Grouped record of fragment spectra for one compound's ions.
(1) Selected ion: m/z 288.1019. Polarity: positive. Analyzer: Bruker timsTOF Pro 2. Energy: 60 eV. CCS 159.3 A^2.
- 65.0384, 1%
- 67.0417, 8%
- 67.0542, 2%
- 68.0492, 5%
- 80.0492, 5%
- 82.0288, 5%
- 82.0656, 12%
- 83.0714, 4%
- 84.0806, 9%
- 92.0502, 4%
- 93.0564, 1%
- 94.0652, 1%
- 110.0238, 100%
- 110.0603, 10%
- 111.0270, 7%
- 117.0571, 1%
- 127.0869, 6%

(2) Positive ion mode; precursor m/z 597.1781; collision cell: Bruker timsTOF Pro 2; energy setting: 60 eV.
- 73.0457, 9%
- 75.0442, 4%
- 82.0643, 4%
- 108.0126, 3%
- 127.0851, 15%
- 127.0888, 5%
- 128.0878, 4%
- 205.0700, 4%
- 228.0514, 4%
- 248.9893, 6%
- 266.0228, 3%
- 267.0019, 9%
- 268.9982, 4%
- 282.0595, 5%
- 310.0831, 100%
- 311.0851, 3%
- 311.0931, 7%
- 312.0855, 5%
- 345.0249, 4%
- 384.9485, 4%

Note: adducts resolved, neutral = 287.0946 from 288.1019 as [M+H]+; 287.0944 from 597.1781 as [2M+Na]+.
Q: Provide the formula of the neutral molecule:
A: C11H17N3O4S
Q: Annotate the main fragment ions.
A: from the [M+H]+ precursor, 110.0603 C6H8NO+, 110.0238 C5H4NO2+, 84.0806 C5H10N+, 82.0656 C5H8N+, 67.0417 C4H5N+
Q: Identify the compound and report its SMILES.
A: C(=O)(c1cc(C)on1)N1CCCC(NS(C)(=O)=O)C1
Q: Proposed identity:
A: N-[1-(5-methyl-1,2-oxazole-3-carbonyl)piperidin-3-yl]methanesulfonamide
